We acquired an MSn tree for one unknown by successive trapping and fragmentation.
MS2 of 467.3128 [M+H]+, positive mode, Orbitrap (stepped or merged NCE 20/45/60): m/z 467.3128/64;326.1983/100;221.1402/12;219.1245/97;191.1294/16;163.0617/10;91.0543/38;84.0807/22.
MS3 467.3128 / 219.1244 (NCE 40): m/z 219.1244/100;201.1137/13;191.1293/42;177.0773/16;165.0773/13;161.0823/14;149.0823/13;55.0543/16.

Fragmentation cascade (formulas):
C26H39N6O2+, minus C15H24N2O gives C11H15N4O+
formula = C26H38N6O2
smiles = CC(C)CNc1nc(N2CCN(CC3CCCOC3)CC2)ncc1C(=O)NCc1ccccc1
